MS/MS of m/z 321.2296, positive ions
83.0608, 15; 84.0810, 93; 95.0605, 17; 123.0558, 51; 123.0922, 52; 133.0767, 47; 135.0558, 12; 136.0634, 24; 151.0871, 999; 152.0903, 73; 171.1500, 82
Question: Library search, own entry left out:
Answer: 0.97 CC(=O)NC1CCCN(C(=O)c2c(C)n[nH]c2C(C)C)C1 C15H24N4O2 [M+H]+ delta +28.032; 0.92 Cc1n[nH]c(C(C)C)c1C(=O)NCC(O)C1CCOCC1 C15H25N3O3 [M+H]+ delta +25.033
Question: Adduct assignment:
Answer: [M+H]+
Question: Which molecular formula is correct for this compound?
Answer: C17H28N4O2
Question: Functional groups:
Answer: amide; tertiary amine; morpholine; pyrrolidine; pyrazole
Question: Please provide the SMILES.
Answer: C1COCCN1C1CCN(C(=O)c2c(C)n[nH]c2C(C)C)C1C
Question: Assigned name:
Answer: 4-[(2R,3R)-2-methyl-1-[3-methyl-5-(propan-2-yl)-1H-pyrazole-4-carbonyl]pyrrolidin-3-yl]morpholine
Question: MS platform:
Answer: Bruker timsTOF Pro 2
Question: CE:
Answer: 40 eV
Question: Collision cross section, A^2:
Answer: 175.7
